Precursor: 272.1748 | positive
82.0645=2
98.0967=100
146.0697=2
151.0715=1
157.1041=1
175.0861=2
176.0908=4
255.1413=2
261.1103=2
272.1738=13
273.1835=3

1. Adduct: [M+H]+
2. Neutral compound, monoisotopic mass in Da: 271.1685
3. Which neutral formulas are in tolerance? C11H21F4N3 (+1.3 ppm), C16H21N3O (-3.5 ppm), C8H23ClFN7 (-4.5 ppm), C8H22FN5O4 (+7.2 ppm), C14H26NO2P (-9.6 ppm); 7 CHNOPSFCl formulas within 10 ppm
4. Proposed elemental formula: C16H21N3O
5. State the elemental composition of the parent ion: C16H22N3O+
6. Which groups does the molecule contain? amide, secondary amine, benzene ring, indole, pyrrolidine
7. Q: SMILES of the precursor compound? CCC1(C(=O)Nc2ccc3[nH]c(C)cc3c2)CCCN1
8. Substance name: 2-ethyl-N-(2-methyl-1H-indol-5-yl)pyrrolidine-2-carboxamide
9. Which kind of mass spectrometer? Bruker timsTOF Pro 2
10. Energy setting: 20 eV
11. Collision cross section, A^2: 166.2
